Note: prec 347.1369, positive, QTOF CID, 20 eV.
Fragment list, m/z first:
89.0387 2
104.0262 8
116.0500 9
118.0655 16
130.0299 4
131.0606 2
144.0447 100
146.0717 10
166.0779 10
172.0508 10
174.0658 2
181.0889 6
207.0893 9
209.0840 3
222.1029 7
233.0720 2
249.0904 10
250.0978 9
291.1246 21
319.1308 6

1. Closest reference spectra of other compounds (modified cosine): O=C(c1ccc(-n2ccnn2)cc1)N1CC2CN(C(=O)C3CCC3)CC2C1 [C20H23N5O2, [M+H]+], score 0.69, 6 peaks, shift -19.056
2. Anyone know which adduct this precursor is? [M+H]+
3. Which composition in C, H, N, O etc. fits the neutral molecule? C17H14N8O
4. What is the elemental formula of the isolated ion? C17H15N8O+
5. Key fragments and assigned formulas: 181.0889 C13H11N+; 172.0508 C9H6N3O+; 146.0717 C8H8N3+; 118.0655 C8H8N+; 116.0500 C8H6N+
6. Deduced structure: n1ccn(-c2ccc(C(=O)Nc3ccc(-n4cnnn4)c(C)c3)cc2)n1
